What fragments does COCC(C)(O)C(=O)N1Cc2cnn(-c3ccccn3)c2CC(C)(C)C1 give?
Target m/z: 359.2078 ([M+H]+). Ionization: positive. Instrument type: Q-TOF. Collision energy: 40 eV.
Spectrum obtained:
strong (>30%): 172.088 [C10H10N3+]
medium (5-30%): 145.077 [C9H9N2+] 158.072 [C9H8N3+] 200.119 [C12H14N3+] 214.135 [C13H16N3+] 226.135 [C14H16N3+] 241.146 [C14H17N4+] 243.161 [C14H19N4+]
weak (<5%): 89.060 [C4H9O2+] 118.053 [C7H6N2+] 149.108 [C9H13N2+] 157.064 171.079 253.145 [C15H17N4+]
Ion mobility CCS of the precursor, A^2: 184.0
